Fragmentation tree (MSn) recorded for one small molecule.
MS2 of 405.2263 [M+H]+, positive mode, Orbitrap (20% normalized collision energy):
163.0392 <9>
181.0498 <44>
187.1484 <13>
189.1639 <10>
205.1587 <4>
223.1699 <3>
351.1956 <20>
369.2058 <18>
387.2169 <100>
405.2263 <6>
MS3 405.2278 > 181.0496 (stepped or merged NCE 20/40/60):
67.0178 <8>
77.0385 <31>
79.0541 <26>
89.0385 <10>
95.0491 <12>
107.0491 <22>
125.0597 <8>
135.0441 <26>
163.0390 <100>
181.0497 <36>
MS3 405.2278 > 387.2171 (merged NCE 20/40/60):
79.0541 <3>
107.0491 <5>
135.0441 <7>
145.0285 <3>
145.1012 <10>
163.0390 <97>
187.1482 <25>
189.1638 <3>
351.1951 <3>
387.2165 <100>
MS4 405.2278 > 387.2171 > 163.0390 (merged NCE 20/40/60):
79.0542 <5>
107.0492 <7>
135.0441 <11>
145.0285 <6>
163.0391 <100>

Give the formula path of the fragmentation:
C23H33O6+ -(C14H24O2)-> C9H9O4+
C23H33O6+ -(H2O)-> C23H31O5+ -(C14H24O2)-> C9H7O3+
Formula	C23H32O6
Smiles	CC1CCC2C(C)(C)C(O)C(O)CC2(C)C12Cc1c(O)cc(CO)c(C=O)c1O2
